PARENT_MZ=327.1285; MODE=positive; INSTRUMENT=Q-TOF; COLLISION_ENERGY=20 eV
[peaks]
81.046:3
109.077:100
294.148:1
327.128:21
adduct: [M+H]+
fragments: 109.077 C6H9N2+
formula: C17H18N4OS
smiles: CCn1ccnc1CSc1nc(=O)c(C)c(-c2ccccc2)[nH]1
name: 2-{[(1-ethyl-1H-imidazol-2-yl)methyl]sulfanyl}-5-methyl-6-phenyl-1,4-dihydropyrimidin-4-one
